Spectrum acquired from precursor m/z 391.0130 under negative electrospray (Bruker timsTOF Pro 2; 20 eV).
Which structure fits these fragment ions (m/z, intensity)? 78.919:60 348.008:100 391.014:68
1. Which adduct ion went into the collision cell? [M-H]-
2. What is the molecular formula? C14H18BrFN2O3S
3. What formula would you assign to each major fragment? 348.008 C13H16BrFNO2S-; 78.919 Br-
4. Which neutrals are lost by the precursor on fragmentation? CHNO (isocyanic acid) to 348.008
5. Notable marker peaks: 78.919 = bromide
6. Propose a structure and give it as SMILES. c1c(C(N)=O)c(F)cc(Br)c1S(=O)(=O)NCC1(C)CCCC1
